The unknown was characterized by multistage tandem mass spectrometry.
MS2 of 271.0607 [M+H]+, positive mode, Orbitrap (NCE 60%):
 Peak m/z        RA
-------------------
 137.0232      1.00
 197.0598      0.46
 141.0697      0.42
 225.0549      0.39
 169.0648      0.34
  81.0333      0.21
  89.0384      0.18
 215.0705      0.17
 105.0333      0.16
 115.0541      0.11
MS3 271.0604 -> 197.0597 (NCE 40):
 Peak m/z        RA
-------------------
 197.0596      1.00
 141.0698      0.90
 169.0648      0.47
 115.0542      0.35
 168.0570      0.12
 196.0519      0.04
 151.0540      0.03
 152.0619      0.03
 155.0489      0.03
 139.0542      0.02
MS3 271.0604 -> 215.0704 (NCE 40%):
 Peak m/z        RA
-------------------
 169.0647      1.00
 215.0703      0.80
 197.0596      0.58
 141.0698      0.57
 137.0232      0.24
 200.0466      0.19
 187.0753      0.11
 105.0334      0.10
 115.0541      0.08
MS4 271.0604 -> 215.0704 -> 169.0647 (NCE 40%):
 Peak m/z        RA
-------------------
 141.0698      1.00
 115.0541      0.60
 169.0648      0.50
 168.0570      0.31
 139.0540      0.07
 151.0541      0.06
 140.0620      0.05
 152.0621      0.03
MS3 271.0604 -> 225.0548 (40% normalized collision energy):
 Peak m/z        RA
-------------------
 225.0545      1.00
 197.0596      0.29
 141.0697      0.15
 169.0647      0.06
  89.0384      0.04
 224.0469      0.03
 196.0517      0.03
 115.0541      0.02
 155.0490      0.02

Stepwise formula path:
C15H11O5+ -(C2H2O3)-> C13H9O2+
C15H11O5+ -(C2O2)-> C13H11O3+ -(CH2O2)-> C12H9O+
C15H11O5+ -(CH2O2)-> C14H9O3+
Question: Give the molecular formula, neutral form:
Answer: C15H10O5
Question: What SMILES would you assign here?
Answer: O=C1C(=Cc2ccc(O)c(O)c2)Oc2cc(O)ccc21
Question: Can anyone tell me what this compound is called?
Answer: Sulfuretin
Question: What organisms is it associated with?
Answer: Toxicodendron vernicifluum, Dalbergia odorifera and 8 more
